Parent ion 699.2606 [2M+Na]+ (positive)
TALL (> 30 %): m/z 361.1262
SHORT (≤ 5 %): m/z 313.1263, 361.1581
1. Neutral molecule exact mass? 338.1354
2. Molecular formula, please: C16H17F3N4O
3. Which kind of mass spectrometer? Bruker timsTOF Pro 2
4. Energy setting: 40 eV
5. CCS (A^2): 279.0
